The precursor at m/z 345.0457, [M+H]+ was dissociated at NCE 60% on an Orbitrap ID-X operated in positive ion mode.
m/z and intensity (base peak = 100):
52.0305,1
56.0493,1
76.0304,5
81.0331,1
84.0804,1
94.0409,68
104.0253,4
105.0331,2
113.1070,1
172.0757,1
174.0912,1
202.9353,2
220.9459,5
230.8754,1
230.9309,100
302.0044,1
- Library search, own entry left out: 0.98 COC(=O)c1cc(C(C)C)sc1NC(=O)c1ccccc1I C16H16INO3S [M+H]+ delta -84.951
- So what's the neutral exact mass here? 344.0386
- Formula: C13H17IN2O
- Best-matching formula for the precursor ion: C13H18IN2O+
- Key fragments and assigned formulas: 230.9309 C7H4IO+; 104.0253 C7H4O+; 76.0304 C6H4+
- Can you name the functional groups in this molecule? amide, tertiary amine, benzene ring, piperazine
- Structure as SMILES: CCN1CCN(C(=O)c2ccccc2I)CC1
